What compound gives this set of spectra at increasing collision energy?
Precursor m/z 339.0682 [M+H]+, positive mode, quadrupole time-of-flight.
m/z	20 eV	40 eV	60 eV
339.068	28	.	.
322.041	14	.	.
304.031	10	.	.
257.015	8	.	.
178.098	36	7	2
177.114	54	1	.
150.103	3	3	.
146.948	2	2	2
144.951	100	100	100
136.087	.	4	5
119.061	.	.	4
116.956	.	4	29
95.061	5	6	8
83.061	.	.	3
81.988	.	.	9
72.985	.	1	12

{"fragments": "322.041 C14H13ClN3O2S+; 178.098 C9H12N3O+; 177.114 C9H13N4+; 144.951 C5H2ClOS+; 116.956 C4H2ClS+", "formula": "C14H15ClN4O2S", "smiles": "Cn1nccc1C1NC(=O)CCC1NC(=O)c1ccsc1Cl", "name": "2-chloro-N-[(2R,3R)-2-(1-methyl-1H-pyrazol-5-yl)-6-oxopiperidin-3-yl]thiophene-3-carboxamide"}
